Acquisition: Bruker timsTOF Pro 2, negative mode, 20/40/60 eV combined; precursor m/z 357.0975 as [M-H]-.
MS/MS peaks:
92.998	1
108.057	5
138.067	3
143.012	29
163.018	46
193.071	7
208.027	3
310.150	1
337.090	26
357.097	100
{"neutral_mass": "358.1053", "candidate_formulas": "C15H14F4N4O2 (-1.4 ppm), C11H19FN2O10 (+6.7 ppm), C18H19N2O4P (-9.7 ppm); 112 CHNOPSFCl formulas within 10 ppm", "formula": "C15H14F4N4O2", "neutral_losses": "FH (hydrogen fluoride) to 337.090", "rdbe": "9", "smiles": "O=C(NCC1CCOC1c1ncn[nH]1)c1cccc(C(F)(F)F)c1F"}
